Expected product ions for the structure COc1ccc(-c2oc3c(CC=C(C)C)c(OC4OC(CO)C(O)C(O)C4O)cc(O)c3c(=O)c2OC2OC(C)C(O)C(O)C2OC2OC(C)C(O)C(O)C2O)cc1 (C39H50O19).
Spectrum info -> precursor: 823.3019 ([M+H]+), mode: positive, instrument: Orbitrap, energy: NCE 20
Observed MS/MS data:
71.049 44 C4H7O+
85.028 100 C4H5O2+
129.054 62 C6H9O3+
369.133 82 C21H21O6+
531.188 34 C27H31O11+
